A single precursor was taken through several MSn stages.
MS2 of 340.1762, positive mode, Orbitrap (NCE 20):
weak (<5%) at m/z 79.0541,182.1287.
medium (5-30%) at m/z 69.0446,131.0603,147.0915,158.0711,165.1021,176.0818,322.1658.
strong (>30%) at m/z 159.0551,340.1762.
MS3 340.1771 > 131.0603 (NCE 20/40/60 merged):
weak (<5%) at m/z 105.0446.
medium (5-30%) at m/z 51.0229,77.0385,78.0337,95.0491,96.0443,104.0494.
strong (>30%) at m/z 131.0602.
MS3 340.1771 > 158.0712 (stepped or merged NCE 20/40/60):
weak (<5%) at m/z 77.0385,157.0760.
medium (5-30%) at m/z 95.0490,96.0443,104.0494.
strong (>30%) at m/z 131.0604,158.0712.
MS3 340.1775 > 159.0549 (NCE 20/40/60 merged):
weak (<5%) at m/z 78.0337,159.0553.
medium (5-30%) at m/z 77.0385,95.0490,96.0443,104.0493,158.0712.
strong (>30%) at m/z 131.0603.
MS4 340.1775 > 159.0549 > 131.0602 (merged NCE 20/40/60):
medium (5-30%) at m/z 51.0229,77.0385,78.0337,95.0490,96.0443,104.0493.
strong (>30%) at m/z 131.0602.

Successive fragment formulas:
C18H22N5O2+ -(C10H15N3O2)-> C8H7N2+
C18H22N5O2+ -(C9H14N2O2)-> C9H8N3+
C18H22N5O2+ -(C9H15N3O)-> C9H7N2O+ -(CO)-> C8H7N2+
- Which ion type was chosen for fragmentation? [M+H]+
- Predicted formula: C18H21N5O2
- Write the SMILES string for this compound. O=C(Cc1c[nH]c2cccnc12)NC1CC(Cn2cccn2)CC1O
